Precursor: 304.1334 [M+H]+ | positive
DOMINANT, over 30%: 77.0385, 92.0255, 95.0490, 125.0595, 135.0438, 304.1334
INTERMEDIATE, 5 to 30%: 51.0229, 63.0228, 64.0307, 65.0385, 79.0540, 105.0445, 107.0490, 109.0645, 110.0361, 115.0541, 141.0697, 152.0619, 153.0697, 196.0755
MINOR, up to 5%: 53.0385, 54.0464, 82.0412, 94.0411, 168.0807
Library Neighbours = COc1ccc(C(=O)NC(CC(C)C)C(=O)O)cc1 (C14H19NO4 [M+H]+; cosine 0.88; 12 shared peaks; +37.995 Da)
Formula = C20H17NO2
Smiles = COc1cccc(C(=O)Nc2cccc(-c3ccccc3)c2)c1
Instrument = Orbitrap ID-X, MSn scans merged into one pseudo-MS2
Collision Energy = stepped or merged NCE 20/40/45/60
